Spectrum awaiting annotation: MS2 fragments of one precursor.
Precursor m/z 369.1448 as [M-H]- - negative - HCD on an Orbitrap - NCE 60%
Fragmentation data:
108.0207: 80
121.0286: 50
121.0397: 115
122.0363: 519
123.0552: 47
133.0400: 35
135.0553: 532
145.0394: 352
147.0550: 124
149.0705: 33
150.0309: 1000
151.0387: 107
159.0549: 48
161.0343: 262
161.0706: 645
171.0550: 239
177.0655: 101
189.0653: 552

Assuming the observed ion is [M-H]-, M is 369.1448 + 1.0073 = 370.1521 Da.
Note: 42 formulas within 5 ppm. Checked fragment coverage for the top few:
C15H23ClN6O3 +0.2 ppm, 100%
C14H23N6O4P +0.6 ppm, 100%
C13H19FN8O4 +2.0 ppm, 100%
C20H22N2O5 -2.1 ppm, 100%
Candidate C20H22N2O5 preferred (-2.1 ppm, RDBE 11); candidates such as C15H23ClN6O3 achieve the same coverage only with more heteroatom kinds.
Given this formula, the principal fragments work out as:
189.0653 C10H9N2O2-, loss of C10H12O3
171.0550 C10H7N2O-, loss of C10H14O4
161.0706 C9H9N2O-, loss of C11H12O4
161.0343 C8H5N2O2-, loss of C12H16O3
150.0309 C8H6O3-, loss of C12H15N2O2
147.0550 C8H7N2O-, loss of C12H14O4
145.0394 C8H5N2O-, loss of C12H16O4
135.0553 C7H7N2O-, loss of C13H14O4
122.0363 C7H6O2-, loss of C13H15N2O3
Fragment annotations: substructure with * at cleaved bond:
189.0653 *CNc1ccc2c(c1)OC(C)C(=O)N2
161.0343 *Nc1ccc2c(c1)OC(*)C(=O)N2
The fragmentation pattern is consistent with COc1ccc(C(=O)CCNc2ccc3c(c2)OC(C)C(=O)N3)cc1OC, formula C20H22N2O5.
